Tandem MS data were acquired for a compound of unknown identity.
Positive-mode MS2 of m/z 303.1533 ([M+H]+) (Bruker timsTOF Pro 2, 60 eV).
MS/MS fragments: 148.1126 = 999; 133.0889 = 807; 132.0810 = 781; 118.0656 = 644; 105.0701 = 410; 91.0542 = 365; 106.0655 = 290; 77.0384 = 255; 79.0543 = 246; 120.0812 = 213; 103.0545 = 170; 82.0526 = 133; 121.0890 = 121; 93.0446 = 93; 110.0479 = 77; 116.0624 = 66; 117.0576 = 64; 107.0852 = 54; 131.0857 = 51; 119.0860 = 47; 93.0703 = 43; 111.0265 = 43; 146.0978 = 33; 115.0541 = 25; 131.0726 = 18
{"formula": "C17H22N2OS", "smiles": "Cc1ccc(NC(C)C(=O)NCCc2cccs2)cc1C"}
